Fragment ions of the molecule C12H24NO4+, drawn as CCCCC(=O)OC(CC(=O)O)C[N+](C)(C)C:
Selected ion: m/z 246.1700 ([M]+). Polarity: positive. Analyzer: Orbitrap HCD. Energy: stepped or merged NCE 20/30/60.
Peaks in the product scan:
[85.028, 100] C4H5O2+, [246.170, 30] C12H24NO4+, [187.097, 14] C9H15O4+, [60.081, 9] C3H10N+, [57.034, 6] C3H5O+, [57.070, 6] C4H9+, [85.065, 3] C5H9O+, [144.102, 2] C7H14NO2+
